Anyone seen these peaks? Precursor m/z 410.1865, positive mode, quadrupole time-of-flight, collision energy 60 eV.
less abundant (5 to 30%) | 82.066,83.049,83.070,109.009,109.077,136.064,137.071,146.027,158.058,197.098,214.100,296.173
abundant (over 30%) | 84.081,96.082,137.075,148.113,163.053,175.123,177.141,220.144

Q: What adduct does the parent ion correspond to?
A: [M+H]+
Q: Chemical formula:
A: C18H27N5O4S
Q: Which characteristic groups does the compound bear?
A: amide; aniline nitrogen; sulfonamide; benzene ring; piperidine
Q: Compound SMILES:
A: NC(=O)c1ccc(N2CCCCC2)c(NC(=O)C2CCN(S(N)(=O)=O)CC2)c1
Q: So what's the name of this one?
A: N-[5-carbamoyl-2-(piperidin-1-yl)phenyl]-1-sulfamoylpiperidine-4-carboxamide
